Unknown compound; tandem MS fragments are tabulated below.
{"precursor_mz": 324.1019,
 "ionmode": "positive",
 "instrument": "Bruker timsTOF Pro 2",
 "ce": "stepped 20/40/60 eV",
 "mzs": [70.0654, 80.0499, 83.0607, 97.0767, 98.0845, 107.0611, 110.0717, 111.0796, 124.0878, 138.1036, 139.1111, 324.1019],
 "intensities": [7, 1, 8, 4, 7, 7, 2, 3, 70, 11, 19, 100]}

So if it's [M+H]+, the molecule itself is 324.1019 - 1.0073 = 323.0946 Da.
formula_candidates=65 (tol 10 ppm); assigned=C14H17N3O4S; error=+2.0 ppm; rdbe=8
Annotated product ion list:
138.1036 C7H12N3+, loss of C7H6O4S
124.0878 C6H10N3+, loss of C8H8O4S
107.0611 C6H7N2+, loss of C8H11NO4S
97.0767 C5H9N2+, loss of C9H9NO4S
Fragment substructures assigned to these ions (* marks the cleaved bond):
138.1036 *Nc1c(C)nn(CC)c1C
97.0767 *c1c(C)nn(*)c1C
This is 4-[(1-ethyl-3,5-dimethyl-1H-pyrazol-4-yl)sulfamoyl]benzoic acid (C14H17N3O4S): CCn1nc(C)c(NS(=O)(=O)c2ccc(C(=O)O)cc2)c1C
